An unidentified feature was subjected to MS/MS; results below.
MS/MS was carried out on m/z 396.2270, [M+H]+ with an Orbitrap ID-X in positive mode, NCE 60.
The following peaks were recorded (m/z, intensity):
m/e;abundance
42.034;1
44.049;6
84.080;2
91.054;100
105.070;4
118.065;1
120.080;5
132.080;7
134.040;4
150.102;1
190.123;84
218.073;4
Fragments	190.123 C12H16NO+, 132.080 C9H10N+, 120.080 C8H10N+, 91.054 C7H7+, 44.049 C2H6N+
Formula	C23H29N3O3
Smiles	CC(NC(=O)C(c1ccccc1)N1CCC(O)CC1)C(=O)NCc1ccccc1
